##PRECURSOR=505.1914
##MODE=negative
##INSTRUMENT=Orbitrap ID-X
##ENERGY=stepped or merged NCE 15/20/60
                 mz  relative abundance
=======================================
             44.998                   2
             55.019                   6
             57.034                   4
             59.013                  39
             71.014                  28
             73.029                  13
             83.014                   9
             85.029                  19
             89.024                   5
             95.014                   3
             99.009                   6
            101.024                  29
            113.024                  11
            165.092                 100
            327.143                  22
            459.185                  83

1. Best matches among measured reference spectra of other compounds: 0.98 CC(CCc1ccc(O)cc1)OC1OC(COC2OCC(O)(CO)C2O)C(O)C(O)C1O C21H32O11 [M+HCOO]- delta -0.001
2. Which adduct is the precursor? [M+HCOO]-
3. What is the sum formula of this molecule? C21H32O11
4. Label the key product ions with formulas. 459.185 C21H31O11-; 327.143 C16H23O7-; 165.092 C10H13O2-; 101.024 C4H5O3-; 85.029 C4H5O2-; 73.029 C3H5O2-; 71.014 C3H3O2-; 59.013 C2H3O2-
5. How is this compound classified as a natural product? Shikimates and Phenylpropanoids / Phenylethanoids (C6-C2)
6. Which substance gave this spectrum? 6''-Arabinosylrhododendrin
7. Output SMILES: CC(CCc1ccc(O)cc1)OC1OC(COC2OC(CO)C(O)C2O)C(O)C(O)C1O
8. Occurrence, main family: Betulaceae
